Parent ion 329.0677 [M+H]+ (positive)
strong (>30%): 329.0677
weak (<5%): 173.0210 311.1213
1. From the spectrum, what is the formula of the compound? C13H11F3N4OS
2. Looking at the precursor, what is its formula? C13H12F3N4OS+
3. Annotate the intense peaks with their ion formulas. 173.0210 C8H4F3O+
4. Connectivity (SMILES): O=C(Nc1nnc2n1CCCS2)c1cccc(C(F)(F)F)c1
5. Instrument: Orbitrap ID-X
6. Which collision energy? NCE 20%
